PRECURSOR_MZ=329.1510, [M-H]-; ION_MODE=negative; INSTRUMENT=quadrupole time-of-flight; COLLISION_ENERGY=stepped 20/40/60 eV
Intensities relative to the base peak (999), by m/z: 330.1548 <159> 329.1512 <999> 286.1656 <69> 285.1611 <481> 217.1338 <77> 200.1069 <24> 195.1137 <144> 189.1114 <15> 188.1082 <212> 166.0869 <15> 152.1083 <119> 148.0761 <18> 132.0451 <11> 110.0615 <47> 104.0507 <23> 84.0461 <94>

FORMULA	C18H22N2O4
SMILES	O=C(O)c1ccc(CNC(=O)C2CCCN(C(=O)C3CC3)C2)cc1
